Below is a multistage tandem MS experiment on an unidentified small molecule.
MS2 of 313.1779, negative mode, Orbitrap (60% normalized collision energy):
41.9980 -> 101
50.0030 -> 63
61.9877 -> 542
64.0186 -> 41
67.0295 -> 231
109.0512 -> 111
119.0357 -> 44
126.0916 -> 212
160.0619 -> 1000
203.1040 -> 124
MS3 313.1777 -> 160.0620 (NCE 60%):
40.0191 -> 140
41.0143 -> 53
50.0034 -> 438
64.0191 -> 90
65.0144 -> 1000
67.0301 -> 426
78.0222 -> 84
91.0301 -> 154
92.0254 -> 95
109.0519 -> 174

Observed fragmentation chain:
C16H21N6O- -(C9H15NO)-> C7H6N5-
1. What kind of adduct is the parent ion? [M-H]-
2. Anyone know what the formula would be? C16H22N6O
3. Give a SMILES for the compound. O=C(NCCNc1ccc(-n2cccn2)nn1)C1CCCCC1
